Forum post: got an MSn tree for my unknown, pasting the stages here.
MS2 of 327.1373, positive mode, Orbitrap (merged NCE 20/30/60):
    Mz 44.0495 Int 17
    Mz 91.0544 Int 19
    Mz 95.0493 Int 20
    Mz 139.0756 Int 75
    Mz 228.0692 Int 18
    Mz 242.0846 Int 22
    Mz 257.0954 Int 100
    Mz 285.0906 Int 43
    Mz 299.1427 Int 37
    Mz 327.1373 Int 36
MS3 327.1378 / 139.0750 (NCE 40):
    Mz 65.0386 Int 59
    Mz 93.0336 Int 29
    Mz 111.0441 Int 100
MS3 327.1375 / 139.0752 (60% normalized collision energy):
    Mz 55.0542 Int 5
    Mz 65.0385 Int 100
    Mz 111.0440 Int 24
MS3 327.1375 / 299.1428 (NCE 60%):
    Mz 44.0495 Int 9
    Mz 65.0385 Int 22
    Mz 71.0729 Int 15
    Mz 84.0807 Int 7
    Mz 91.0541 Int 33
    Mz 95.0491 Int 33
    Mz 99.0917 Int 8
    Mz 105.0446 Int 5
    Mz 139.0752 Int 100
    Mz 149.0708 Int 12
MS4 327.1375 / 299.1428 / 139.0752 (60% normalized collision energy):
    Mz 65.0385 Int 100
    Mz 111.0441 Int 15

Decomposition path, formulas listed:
C15H23N2O4S+, minus CO gives C14H23N2O3S+
- Adduct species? [M+H]+
- Molecular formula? C15H22N2O4S
- Annotation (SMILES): CCOc1cccc(S(=O)(=O)N2CCN(C(C)C)C(=O)C2)c1
